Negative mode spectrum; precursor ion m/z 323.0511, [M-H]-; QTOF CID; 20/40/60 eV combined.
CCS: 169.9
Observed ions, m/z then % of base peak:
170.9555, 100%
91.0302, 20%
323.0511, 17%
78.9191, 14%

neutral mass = 324.0586
precursor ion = C13H16BrN4O-
fragments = 170.9555 C5H4BrN2-; 91.0302 C5H3N2-; 78.9191 Br-
diagnostic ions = 78.9191 = bromide
formula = C13H17BrN4O
rdbe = 7
groups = secondary amine; urea; pyridine; piperidine; pyrrolidine; aryl bromide
smiles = O=C(Nc1ccncc1Br)NC1CC2CCC(C1)N2
